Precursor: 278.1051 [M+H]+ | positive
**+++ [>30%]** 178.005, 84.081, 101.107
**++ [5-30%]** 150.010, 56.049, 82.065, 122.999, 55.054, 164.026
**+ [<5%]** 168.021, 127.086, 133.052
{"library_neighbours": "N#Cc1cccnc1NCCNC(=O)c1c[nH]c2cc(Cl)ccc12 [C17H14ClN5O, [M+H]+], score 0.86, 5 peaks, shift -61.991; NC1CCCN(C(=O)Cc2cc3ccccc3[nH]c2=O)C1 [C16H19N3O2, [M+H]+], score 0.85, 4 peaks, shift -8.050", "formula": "C14H16ClN3O", "fragments": "178.005 C9H5ClNO+, 150.010 C8H5ClN+, 101.107 C5H13N2+, 84.081 C5H10N+, 56.049 C3H6N+", "rdbe": "8", "groups": "amide; secondary amine; benzene ring; indole; pyrrolidine; aryl chloride", "smiles": "O=C(NCC1CCNC1)c1cc2cc(Cl)ccc2[nH]1", "instrument": "Orbitrap ID-X", "collision_energy": "NCE 60"}
